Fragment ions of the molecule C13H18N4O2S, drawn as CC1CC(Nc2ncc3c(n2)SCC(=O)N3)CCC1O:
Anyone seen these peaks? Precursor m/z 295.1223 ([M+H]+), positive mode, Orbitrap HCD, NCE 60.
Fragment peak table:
183.0333 (100), 67.0539 (85), 95.0852 (71), 155.0383 (63), 55.0540 (26), 113.0165 (23), 174.9848 (21), 93.0696 (16), 150.0533 (14), 141.0225 (13), 109.0506 (12), 128.0274 (12)
